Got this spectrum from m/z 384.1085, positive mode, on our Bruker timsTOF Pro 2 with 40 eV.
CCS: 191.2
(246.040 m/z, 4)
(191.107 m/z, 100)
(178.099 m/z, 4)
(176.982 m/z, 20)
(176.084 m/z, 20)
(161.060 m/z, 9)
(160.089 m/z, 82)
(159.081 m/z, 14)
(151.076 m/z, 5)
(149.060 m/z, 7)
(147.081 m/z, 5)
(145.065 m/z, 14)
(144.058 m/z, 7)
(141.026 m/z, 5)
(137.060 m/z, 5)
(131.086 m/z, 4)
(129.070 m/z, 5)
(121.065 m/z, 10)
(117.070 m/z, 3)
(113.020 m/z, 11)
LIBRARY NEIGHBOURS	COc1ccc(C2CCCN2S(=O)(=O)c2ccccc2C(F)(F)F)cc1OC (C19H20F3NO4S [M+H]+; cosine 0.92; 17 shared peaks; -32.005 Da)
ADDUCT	[M+H]+
NEUTRAL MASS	383.1003
FORMULA	C18H19F2NO4S
SMILES	COc1ccc(C2CCCN2S(=O)(=O)c2ccc(F)c(F)c2)cc1OC
NAME	1-(3,4-difluorobenzenesulfonyl)-2-(3,4-dimethoxyphenyl)pyrrolidine
